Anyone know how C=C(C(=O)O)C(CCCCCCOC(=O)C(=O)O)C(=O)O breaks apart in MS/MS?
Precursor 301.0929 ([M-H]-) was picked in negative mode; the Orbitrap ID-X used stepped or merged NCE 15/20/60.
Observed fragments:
+++ (over 30%): 185.118,229.107 | ++ (5 to 30%): 213.113,257.102,301.091 | + (up to 5%): 44.998,139.113,211.097
